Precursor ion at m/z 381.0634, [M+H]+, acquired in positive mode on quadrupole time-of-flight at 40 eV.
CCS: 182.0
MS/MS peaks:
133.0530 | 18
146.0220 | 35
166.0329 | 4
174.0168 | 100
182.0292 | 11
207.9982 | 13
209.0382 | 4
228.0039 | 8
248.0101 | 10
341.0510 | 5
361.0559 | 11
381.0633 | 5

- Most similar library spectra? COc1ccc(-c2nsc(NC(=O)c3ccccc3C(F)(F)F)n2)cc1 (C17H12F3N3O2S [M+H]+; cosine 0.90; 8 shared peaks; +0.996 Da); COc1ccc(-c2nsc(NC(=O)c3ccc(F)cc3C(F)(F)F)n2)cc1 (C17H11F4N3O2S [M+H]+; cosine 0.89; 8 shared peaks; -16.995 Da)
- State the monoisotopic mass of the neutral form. 380.0555
- Candidate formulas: C16H11F3N4O2S (+1.7 ppm), C12H10FN8O4P (+3.8 ppm), C11H12N10O2S2 (-6.5 ppm), C21H11F3N2S (-8.9 ppm); 192 CHNOPSFCl formulas within 10 ppm
- Assigned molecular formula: C16H11F3N4O2S
- What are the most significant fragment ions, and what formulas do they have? 361.0559 C16H11F2N4O2S+, 174.0168 C7H3F3NO+, 146.0220 C6H3F3N+
- Rings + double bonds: 12
- SMILES: FC(F)(F)c1ncccc1C(=O)Nc1nc(-c2ccc(OC)cc2)ns1
